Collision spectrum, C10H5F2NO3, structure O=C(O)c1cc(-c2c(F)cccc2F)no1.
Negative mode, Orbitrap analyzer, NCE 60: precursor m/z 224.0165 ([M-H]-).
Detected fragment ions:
(41.0028 100), (41.9981 3), (65.9980 37) = C3NO-, (93.0141 14) = C6H2F-, (118.0094 3)
